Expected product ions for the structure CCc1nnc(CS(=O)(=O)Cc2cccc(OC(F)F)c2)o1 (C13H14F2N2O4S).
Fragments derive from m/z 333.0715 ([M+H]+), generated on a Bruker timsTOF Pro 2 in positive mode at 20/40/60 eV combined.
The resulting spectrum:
(293.0593, 233) "C13H13N2O4S+"
(268.1019, 231)
(267.0947, 126)
(249.1039, 198)
(157.0466, 1000) "C8H7F2O+"
(146.0622, 84)
(145.0691, 156)
(109.0450, 380) "C7H6F+"
(107.0494, 242) "C7H7O+"
(83.0292, 104)
CCS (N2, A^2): 162.4
